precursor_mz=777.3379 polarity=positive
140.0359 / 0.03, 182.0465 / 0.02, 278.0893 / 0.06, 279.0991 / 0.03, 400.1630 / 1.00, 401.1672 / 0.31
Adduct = [2M+Na]+
Formula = C22H23N3O3
Fragments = 400.1630 C22H23N3NaO3+; 278.0893 C14H13N3NaO2+
Smiles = C1CN(C(=O)c2n[nH]c3ccccc3c2=O)CCC1Oc1ccc(C)c(C)c1
Instrument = Bruker timsTOF Pro 2
Collision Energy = 60 eV
Ccs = 289.7
